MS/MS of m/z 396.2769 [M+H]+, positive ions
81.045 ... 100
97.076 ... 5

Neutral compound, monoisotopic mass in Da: 395.2685. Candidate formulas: C20H42FNOS2 (+1.1 ppm), C19H41NO5S (-2.3 ppm), C23H33N5O (+2.8 ppm), C20H43ClNO2P (-6.0 ppm); 25 CHNOPSFCl formulas within 10 ppm. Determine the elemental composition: C23H33N5O. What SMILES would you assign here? CC(C)(C)n1cc(CN2CCN(CC(=O)N3CCCc4ccccc43)CC2)cn1. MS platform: Bruker timsTOF Pro 2. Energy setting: 60 eV. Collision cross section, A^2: 204.7.
